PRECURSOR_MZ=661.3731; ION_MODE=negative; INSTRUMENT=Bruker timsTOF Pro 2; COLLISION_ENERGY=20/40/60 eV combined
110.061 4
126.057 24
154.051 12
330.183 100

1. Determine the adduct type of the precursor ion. [2M-H]-
2. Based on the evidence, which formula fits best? C18H25N3O3
3. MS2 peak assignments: 330.183 C18H24N3O3-, 154.051 C7H8NO3-, 126.057 C6H8NO2-
4. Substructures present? carboxylic acid; amide; tertiary amine; aniline nitrogen; benzene ring; piperazine; pyrrolidine
5. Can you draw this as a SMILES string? Cc1cccc(N2CCN(C(=O)CN3CCCC3C(=O)O)CC2)c1
